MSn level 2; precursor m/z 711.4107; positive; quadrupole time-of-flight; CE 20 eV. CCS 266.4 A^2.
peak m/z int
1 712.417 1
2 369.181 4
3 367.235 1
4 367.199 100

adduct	[2M+Na]+
neutral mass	344.2100
formula	C20H28N2O3
fragments	367.199 C20H28N2NaO3+
